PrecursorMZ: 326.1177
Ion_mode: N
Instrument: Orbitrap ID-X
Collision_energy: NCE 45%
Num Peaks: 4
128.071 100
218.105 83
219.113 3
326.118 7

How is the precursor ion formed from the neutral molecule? [M-H]-. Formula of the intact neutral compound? C14H21N3O4S. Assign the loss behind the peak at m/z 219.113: C2H5NO2S. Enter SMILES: CN(C)S(=O)(=O)Nc1cccc(OC(=O)N2CCCCC2)c1.
